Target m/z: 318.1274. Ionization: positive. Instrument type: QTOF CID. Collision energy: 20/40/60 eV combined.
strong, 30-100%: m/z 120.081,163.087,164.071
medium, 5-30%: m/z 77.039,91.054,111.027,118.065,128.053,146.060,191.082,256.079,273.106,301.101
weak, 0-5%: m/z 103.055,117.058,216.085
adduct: [M+H]+
neutral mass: 317.1198
formula: C16H19N3O2S
smiles: CC(Nc1cccc(C(N)=O)c1)C(=O)NCCc1cccs1
name: 3-[(1-{[2-(thiophen-2-yl)ethyl]carbamoyl}ethyl)amino]benzamide
